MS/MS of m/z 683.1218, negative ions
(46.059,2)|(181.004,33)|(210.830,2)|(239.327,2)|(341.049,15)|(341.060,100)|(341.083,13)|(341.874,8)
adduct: [2M-H]-
formula: C15H13F3N2O2S
precursor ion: C30H25F6N4O4S2-
instrument: Bruker timsTOF Pro 2
collision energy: 20 eV
ccs: 241.8
